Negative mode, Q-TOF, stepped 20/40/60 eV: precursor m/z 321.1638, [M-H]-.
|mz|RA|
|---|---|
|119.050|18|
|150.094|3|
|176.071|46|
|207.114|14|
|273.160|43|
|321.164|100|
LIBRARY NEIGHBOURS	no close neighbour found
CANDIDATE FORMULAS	C17H26N2O2S (-1.3 ppm), C14H25ClF2N4 (-7.8 ppm), C9H22F4N6O2 (-9.2 ppm); 29 CHNOPSFCl formulas within 10 ppm
FORMULA	C17H26N2O2S
SMILES	CSC1CCC(N(C)C(=O)NCCCc2ccc(O)cc2)C1
